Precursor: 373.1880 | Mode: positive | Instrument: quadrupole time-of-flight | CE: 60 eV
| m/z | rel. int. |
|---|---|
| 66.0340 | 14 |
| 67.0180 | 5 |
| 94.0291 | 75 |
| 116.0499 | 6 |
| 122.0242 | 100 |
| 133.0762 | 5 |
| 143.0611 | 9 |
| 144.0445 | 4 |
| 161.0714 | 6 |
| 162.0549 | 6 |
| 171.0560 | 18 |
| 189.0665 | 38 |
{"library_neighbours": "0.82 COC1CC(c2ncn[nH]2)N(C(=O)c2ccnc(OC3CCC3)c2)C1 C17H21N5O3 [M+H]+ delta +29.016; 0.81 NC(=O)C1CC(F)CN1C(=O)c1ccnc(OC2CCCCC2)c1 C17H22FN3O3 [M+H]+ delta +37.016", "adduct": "[M+H]+", "neutral_mass": "372.1798", "candidate_formulas": "C11H26ClFN8O3 (+1.8 ppm), C19H24N4O4 (+2.6 ppm), C19H32O3S2 (+3.9 ppm), C21H28ClF3 (-6.6 ppm), C17H34Cl2O4 (-7.2 ppm); 70 CHNOPSFCl formulas within 10 ppm", "formula": "C19H24N4O4", "fragments": "189.0665 C10H9N2O2+; 171.0560 C10H7N2O+; 161.0714 C9H9N2O+; 143.0611 C9H7N2+; 122.0242 C6H4NO2+; 116.0499 C8H6N+; 94.0291 C5H4NO+; 66.0340 C4H4N+", "smiles": "c1(C(=O)N2CC(O)CC2c2nnc(C)o2)ccnc(OC2CCCCC2)c1"}
